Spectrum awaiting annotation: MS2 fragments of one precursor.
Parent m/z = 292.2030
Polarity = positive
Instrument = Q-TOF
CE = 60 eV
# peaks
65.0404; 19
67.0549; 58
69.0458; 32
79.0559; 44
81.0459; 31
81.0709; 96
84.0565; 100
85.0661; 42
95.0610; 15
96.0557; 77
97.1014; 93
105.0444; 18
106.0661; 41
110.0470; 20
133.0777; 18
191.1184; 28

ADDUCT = [M+H]+
PRECURSOR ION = C16H26N3O2+
FRAGMENTS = 97.1014 C7H13+; 96.0557 C4H6N3+; 84.0565 C3H6N3+; 81.0709 C6H9+; 67.0549 C5H7+
FORMULA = C16H25N3O2
SMILES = CC1CCC(CC(=O)Nc2cnn(CC3CCCO3)c2)C1
